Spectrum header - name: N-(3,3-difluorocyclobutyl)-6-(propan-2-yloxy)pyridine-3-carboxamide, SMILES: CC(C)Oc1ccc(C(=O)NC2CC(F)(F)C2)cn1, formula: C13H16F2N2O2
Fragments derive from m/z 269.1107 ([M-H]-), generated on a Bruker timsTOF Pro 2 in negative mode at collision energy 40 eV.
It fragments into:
93.021	5
94.031	11
118.029	5
119.023	5
121.018	5
131.037	16
136.075	5
141.046	10
144.045	12
147.019	11
148.027	9
157.040	52
158.022	6
159.032	75
161.034	18
185.035	100
187.050	48
188.058	5
202.087	11
229.098	38
